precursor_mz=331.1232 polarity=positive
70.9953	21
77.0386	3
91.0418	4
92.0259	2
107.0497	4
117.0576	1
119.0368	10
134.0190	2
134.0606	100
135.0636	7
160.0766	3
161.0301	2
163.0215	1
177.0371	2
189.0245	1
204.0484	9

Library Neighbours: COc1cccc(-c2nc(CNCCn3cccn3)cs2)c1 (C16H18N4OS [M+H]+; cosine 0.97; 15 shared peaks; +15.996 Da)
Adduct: [M+H]+
Neutral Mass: 330.1150
Formula: C16H18N4O2S
Fragments: 204.0484 C11H10NOS+; 107.0497 C7H7O+; 77.0386 C6H5+
Smiles: COc1cccc(-c2nc(CN(C)Cc3noc(C)n3)cs2)c1
Instrument: Bruker timsTOF Pro 2
Collision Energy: 60 eV
Ccs: 175.5
